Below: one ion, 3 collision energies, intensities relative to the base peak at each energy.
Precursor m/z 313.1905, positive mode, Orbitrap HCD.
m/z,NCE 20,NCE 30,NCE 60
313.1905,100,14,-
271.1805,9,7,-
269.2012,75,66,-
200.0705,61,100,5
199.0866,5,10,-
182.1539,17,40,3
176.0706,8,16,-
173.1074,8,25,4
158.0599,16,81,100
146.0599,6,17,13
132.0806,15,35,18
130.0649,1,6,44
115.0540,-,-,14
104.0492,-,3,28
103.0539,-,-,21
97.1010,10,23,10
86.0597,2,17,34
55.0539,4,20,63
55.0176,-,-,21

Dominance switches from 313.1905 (C19H25N2O2+) to 158.0599 (C10H8NO+) across the collision energy range.
1. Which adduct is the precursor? [M+H]+
2. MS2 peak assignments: 269.2012 C18H25N2+, 200.0705 C12H10NO2+, 176.0706 C10H10NO2+, 173.1074 C11H13N2+, 158.0599 C10H8NO+, 146.0599 C9H8NO+, 132.0806 C9H10N+, 130.0649 C9H8N+
3. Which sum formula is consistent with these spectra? C19H24N2O2
4. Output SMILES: C(NC(=O)CCc1conc1-c1ccccc1)C1CCCCC1
5. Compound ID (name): N-(CYCLOHEXYLMETHYL)-3-(3-PHENYL-1,2-OXAZOL-4-YL)PROPANAMIDE
